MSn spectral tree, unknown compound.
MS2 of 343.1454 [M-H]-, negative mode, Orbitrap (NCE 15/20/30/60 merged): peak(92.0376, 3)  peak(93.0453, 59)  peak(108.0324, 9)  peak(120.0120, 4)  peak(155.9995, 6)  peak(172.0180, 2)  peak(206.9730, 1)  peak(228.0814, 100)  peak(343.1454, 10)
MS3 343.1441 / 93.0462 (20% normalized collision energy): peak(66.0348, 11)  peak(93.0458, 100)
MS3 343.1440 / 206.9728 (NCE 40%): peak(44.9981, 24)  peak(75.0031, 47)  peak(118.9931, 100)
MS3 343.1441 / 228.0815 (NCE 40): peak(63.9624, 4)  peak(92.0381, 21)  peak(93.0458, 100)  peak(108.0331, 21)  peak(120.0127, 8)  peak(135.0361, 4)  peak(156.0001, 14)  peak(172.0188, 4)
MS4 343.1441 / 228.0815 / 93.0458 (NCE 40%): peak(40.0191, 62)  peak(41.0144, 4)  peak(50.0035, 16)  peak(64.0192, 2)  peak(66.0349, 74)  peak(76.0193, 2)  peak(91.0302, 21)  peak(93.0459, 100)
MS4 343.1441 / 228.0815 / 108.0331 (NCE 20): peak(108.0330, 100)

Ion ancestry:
C14H23N4O4S-, minus C9H18N2O4S gives C5H5N2-
C14H23N4O4S-, minus C5H9NO2 gives C9H14N3O2S-, minus C4H9NO2S gives C5H5N2-
{"formula": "C14H24N4O4S", "smiles": "CC(C)(C)NS(=O)(=O)c1ccc(NC(=O)NC(CC)CO)nc1", "name": "1-[5-(tert-butylsulfamoyl)pyridin-2-yl]-3-[(2R)-1-hydroxybutan-2-yl]urea"}
